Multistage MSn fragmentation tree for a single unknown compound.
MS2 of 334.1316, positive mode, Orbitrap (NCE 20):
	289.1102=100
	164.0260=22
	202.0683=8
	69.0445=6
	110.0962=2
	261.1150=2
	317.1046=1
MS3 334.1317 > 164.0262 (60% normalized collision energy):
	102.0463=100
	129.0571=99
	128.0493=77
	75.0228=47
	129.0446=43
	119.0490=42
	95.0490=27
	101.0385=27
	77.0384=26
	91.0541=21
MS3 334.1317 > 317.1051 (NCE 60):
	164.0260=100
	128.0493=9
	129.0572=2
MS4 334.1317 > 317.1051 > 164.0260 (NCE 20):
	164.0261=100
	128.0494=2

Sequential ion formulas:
C17H21ClN3O2+ -(C8H14N2O2)-> C9H7ClN+
C17H21ClN3O2+ -(H3N)-> C17H18ClN2O2+ -(C8H11NO2)-> C9H7ClN+
Which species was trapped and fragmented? [M+H]+
Give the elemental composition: C17H20ClN3O2
Can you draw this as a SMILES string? NC(=O)C1(NC(=O)Cn2ccc3ccc(Cl)cc32)CCCCC1
